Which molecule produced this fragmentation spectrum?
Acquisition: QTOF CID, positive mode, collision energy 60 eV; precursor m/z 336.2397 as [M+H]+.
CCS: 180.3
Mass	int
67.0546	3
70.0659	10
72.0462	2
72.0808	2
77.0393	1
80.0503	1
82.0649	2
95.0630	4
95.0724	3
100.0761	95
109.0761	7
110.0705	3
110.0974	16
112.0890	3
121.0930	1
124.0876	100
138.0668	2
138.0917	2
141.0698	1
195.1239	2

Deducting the [M+H]+ adduct from the precursor gives 336.2397 - 1.0073 = 335.2324 Da.
Mass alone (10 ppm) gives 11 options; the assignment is C17H29N5O2, error +0.9 ppm, RDBE 6.
Can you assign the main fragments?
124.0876 C6H10N3+, loss of C11H20N2O2
110.0974 C7H12N+, loss of C10H18N4O2
109.0761 C6H9N2+, loss of C11H21N3O2
100.0761 C5H10NO+, loss of C12H20N4O; methylene-morpholinium
70.0659 C4H8N+, loss of C13H22N4O2
67.0546 C5H7+, loss of C12H23N5O2
Possible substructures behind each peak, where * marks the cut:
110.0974 *CC1CCCN(C*)C1
100.0761 *CN1CCOCC1
ID: Cc1n[nH]c(C)c1NC(=O)CN1CCCC(CN2CCOCC2)C1  FORMULA: C17H29N5O2
